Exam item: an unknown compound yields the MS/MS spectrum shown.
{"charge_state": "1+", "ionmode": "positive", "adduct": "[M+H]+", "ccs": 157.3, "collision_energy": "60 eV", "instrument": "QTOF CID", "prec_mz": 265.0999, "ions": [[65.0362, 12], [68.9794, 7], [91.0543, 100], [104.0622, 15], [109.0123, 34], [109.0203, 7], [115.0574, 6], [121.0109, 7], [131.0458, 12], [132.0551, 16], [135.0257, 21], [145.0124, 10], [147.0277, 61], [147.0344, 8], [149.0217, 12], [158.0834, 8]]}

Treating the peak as [M+H]+ leaves a neutral of 265.0999 - 1.0073 = 264.0926 Da.
Formula: C13H16N2O2S, -2.4 ppm, RDBE 7 (one of 27 candidates at 10 ppm).
Going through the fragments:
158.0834 C10H10N2+, loss of C3H7O2S
147.0277 C9H7S+, loss of C4H10N2O2
145.0124 C9H5S+, loss of C4H12N2O2
135.0257 C8H7S+, loss of C5H10N2O2
132.0551 C9H8O+, loss of C4H9N2OS
121.0109 C7H5S+, loss of C6H12N2O2
109.0123 C6H5S+, loss of C7H12N2O2
Substructures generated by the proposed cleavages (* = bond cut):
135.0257 *c1ccccc1SCC
121.0109 *CSc1ccccc1*
109.0123 *Sc1ccccc1*
Everything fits CCSc1ccccc1C(=O)N1CCNC(=O)C1, a C13H16N2O2S molecule.
